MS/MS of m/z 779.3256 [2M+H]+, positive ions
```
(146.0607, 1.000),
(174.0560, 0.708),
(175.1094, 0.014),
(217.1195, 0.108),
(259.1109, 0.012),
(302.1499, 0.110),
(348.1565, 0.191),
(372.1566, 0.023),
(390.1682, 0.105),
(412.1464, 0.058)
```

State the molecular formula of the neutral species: C19H23N3O6. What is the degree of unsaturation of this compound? 10. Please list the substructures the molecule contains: carboxylic acid, amide, lactam, benzene ring, morpholine. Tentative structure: CC(=O)N(CC(=O)O)CC1CN(C(=O)CN2Cc3ccccc3C2=O)CCO1. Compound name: 2-[N-({4-[2-(1-oxo-2,3-dihydro-1H-isoindol-2-yl)acetyl]morpholin-2-yl}methyl)acetamido]acetic acid. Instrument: Bruker timsTOF Pro 2. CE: 60 eV. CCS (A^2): 252.2.
